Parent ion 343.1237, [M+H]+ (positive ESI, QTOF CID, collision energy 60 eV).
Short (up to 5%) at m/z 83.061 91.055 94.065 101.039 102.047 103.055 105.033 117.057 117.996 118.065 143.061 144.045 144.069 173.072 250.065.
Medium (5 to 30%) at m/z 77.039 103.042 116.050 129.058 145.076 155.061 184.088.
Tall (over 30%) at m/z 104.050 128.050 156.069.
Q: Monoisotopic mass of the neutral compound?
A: 342.1150
Q: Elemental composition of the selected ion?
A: C17H19N4O2S+
Q: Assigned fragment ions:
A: 156.069 C10H8N2+, 155.061 C10H7N2+, 104.050 C7H6N+, 83.061 C4H7N2+, 77.039 C6H5+
Q: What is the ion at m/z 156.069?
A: C10H8N2+
Q: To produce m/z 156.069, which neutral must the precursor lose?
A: C7H11N2O2S
Q: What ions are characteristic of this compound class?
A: 77.039 = phenyl
Q: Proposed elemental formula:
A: C17H18N4O2S
Q: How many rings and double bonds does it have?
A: 11
Q: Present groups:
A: nitrile; sulfonamide; benzene ring; pyrimidine
Q: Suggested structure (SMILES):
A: CN(C(C)(C#N)C1CC1)S(=O)(=O)c1cnc(-c2ccccc2)nc1
Q: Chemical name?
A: N-(1-cyano-1-cyclopropylethyl)-N-methyl-2-phenylpyrimidine-5-sulfonamide
